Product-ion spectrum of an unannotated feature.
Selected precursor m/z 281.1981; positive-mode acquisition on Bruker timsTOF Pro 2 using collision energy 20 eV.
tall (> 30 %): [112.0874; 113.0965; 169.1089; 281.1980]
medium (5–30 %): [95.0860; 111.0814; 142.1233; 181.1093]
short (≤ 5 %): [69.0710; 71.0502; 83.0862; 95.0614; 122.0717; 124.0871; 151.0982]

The [M+H]+ assignment implies a neutral mass of 281.1981 - 1.0073 = 280.1908 Da.
Considering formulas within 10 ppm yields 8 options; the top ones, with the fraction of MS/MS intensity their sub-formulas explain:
C12H29N2O3P -2.7 ppm, 92%
C14H24N4O2 +3.2 ppm, 100%
C9H22F2N8 -9.7 ppm, 49%
Selected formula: C14H24N4O2 (error +3.2 ppm, RDBE 5).
Main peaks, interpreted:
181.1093 C8H13N4O+, loss of C6H12O
169.1089 C7H13N4O+, loss of C7H12O
142.1233 C8H16NO+, loss of C6H9N3O
113.0965 C7H13O+, loss of C7H12N4O
112.0874 C5H10N3+, loss of C9H15NO2
111.0814 C7H11O+, loss of C7H14N4O
95.0860 C7H11+, loss of C7H14N4O2
Observed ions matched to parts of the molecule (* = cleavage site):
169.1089 *NCC(=O)Nc1c(C)n[nH]c1C
142.1233 *CNC(C)C1CCOCC1
113.0965 *C(C)C1CCOCC1
112.0874 *Nc1c(C)n[nH]c1C
These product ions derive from Cc1n[nH]c(C)c1NC(=O)CNC(C)C1CCOCC1, molecular formula C14H24N4O2.
